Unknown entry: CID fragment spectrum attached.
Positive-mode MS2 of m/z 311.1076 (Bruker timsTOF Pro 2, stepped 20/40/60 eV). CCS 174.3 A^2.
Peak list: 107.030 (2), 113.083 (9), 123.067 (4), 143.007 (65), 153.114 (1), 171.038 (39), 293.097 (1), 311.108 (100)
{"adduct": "[M+H]+", "formula": "C14H16ClFN4O", "smiles": "Cc1nc(NC(=O)C(C)(C)c2ccc(Cl)cc2F)nn1C"}
